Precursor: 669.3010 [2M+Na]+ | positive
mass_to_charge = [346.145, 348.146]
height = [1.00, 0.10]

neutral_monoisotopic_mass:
323.1555
What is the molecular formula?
C17H25NO3S
Peak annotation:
346.145 C17H25NNaO3S+
Instrument:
Bruker timsTOF Pro 2
Energy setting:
20 eV
CCS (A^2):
256.8
